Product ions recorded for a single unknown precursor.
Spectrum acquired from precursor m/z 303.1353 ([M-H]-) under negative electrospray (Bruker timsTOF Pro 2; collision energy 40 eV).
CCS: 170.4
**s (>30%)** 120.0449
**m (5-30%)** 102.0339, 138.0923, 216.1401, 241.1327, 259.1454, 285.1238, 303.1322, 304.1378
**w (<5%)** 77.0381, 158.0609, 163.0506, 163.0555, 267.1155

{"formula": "C16H20N2O4", "smiles": "NC(=O)c1cccc(C(=O)N2CCCCC2CCC(=O)O)c1", "name": "3-[1-(3-carbamoylbenzoyl)piperidin-2-yl]propanoic acid"}
